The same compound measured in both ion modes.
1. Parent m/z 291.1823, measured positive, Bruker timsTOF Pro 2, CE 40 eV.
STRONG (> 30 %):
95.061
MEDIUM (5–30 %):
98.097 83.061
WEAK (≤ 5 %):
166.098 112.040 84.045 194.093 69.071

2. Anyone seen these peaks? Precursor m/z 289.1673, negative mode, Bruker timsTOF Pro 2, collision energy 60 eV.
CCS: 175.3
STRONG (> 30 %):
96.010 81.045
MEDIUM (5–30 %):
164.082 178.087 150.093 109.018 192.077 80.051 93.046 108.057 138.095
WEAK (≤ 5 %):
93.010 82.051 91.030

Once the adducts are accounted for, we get 290.1750 from 291.1823 as [M+H]+; 290.1746 from 289.1673 as [M-H]-.
FORMULA: C15H22N4O2
FRAGMENTS: from the [M-H]- precursor, 178.087 C10H12NO2-, 164.082 C8H10N3O-, 150.093 C9H12NO-, 96.010 C4H2NO2-, 81.045 C4H5N2-
SMILES: Cn1nccc1CNC(=O)C1CC(=O)N(C2CCCC2)C1
